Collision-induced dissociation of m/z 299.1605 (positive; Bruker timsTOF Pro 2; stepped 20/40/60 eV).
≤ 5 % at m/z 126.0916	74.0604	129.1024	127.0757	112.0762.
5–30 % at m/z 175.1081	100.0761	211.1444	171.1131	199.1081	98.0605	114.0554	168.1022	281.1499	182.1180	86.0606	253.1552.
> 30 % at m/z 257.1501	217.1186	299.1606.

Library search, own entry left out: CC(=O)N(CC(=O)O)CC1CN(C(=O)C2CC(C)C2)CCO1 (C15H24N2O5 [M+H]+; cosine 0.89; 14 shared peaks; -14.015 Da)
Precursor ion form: [M+H]+
Which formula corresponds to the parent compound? C14H22N2O5
Fragment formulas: 257.1501 C12H21N2O4+, 217.1186 C9H17N2O4+, 175.1081 C7H15N2O3+
Diagnostic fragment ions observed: 100.0761 = methylene-morpholinium
Ring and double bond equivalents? 5
Moieties: carboxylic acid, amide, morpholine
Propose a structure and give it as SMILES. CC(=O)N(CC(=O)O)CC1CN(C(=O)C2CCC2)CCO1
